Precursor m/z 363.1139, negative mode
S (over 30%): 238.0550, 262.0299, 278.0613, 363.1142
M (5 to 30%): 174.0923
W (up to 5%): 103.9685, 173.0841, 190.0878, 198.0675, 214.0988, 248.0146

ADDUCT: [M-H]-
NEUTRAL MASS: 364.1205
FORMULA: C16H20N4O4S
SMILES: CC(C)c1nnc(NS(=O)(=O)c2ccc3c(c2)C(C)(C)CC(=O)N3)o1
INSTRUMENT: Bruker timsTOF Pro 2
COLLISION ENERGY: 20/40/60 eV combined
CCS: 189.8
